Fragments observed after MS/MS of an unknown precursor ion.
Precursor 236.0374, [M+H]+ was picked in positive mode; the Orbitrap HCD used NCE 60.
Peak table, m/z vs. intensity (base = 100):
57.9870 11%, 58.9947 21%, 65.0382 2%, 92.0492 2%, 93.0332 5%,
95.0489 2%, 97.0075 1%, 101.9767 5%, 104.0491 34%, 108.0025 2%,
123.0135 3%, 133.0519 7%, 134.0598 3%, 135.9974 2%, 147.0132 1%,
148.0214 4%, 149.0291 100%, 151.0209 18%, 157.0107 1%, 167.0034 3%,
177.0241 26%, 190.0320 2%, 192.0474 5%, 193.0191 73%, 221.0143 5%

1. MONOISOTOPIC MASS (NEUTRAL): 235.0303
2. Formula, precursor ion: C11H10NO3S+
3. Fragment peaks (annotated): 193.0191 C9H7NO2S+, 177.0241 C9H7NOS+, 149.0291 C8H7NS+
4. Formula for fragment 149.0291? C8H7NS+
5. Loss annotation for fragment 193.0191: C2H3O
6. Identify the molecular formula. C11H9NO3S
7. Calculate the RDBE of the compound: 8
8. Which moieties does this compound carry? carboxylic acid, methoxy, benzene ring, thiazole
9. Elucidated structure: COc1ccc(-c2ncc(C(=O)O)s2)cc1
